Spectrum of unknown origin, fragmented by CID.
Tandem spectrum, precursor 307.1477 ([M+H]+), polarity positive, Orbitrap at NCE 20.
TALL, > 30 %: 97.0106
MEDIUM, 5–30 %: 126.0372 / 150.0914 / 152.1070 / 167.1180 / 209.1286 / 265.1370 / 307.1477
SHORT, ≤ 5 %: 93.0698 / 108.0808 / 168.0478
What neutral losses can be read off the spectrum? C2H2O (ketene) to 265.1370
What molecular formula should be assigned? C16H22N2O2S
Q: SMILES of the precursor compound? c1(CN(C(C)=O)C2CC23CCN(C(C)=O)CC3)ccsc1
